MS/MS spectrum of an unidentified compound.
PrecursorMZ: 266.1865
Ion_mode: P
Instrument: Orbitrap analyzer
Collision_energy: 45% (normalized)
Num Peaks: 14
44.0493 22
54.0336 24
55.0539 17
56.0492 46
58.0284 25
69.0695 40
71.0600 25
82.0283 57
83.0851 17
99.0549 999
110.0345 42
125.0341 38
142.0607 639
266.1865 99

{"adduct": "[M+H]+", "neutral_mass": "265.1790", "precursor_ion": "C14H24N3O2+", "fragments": "142.0607 C5H8N3O2+, 125.0341 C5H5N2O2+, 110.0345 C4H4N3O+, 99.0549 C4H7N2O+, 82.0283 C4H4NO+, 69.0695 C5H9+, 56.0492 C3H6N+", "formula": "C14H23N3O2", "rdbe": "5", "groups": "amide, pyrazole", "smiles": "N(C(=O)c1cc(=O)[nH]n1C)C(CC)C1CCCCC1"}
